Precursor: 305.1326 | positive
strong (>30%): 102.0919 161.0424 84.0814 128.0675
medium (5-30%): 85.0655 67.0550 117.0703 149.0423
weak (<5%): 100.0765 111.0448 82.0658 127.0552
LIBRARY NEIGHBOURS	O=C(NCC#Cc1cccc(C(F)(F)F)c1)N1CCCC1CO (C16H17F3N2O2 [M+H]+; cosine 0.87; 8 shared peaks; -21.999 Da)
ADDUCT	[M+H]+
CANDIDATE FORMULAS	C12H23ClF2O4 (+0.1 ppm), C16H20N2O2S (+2.5 ppm), C13H18F6O (-2.8 ppm), C10H23Cl2FN4O (+6.7 ppm), C9H23ClFN4O2P (+7.3 ppm); 42 CHNOPSFCl formulas within 10 ppm
FORMULA	C16H20N2O2S
PRECURSOR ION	C16H21N2O2S+
FRAGMENTS	161.0424 C10H9S+; 102.0919 C5H12NO+; 85.0655 C5H9O+; 84.0814 C5H10N+; 67.0550 C5H7+
RDBE	8
GROUPS	alcohol; urea; benzene ring; pyrrolidine; thiophene
SMILES	O=C(NCCc1csc2ccccc12)N1CCCC1CO
INSTRUMENT	Bruker timsTOF Pro 2
COLLISION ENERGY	40 eV
CCS	163.7
